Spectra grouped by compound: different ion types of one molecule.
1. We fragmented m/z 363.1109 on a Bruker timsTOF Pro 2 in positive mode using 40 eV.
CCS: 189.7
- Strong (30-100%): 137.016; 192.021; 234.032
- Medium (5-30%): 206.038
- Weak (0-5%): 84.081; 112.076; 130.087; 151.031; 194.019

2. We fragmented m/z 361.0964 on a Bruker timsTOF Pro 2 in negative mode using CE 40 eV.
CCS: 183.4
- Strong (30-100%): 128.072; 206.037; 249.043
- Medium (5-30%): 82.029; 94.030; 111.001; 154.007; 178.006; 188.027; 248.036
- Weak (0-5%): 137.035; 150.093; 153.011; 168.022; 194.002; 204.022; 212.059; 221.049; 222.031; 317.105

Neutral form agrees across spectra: 362.1036 from 363.1109 as [M+H]+, 362.1037 from 361.0964 as [M-H]-.
{"formula": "C18H19ClN2O4", "fragments": "from the [M+H]+ precursor, 234.032 C12H9ClNO2+; 206.038 C11H9ClNO+; 192.021 C10H7ClNO+", "smiles": "CC1(C(=O)O)CCN(C(=O)CCc2ncc(-c3ccc(Cl)cc3)o2)C1"}
